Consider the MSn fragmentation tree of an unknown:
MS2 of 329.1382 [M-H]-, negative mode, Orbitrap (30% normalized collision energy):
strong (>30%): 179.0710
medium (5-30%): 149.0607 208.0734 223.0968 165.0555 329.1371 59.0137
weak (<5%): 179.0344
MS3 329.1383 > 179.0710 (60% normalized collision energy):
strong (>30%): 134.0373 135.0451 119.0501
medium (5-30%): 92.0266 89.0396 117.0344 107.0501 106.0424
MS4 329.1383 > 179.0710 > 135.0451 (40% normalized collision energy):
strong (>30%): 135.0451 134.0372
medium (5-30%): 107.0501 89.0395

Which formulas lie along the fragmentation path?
C19H21O5- -(C9H10O2)-> C10H11O3- -(C2H4O)-> C8H7O2-
- What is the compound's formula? C19H22O5
- Chemotaxonomic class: Phenols / Methoxyphenols
- Name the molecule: 3-(4-hydroxy-3-methoxyphenyl)propyl 3-(4-hydroxyphenyl)propanoate
- What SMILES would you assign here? COc1cc(CCCOC(=O)CCc2ccc(O)cc2)ccc1O
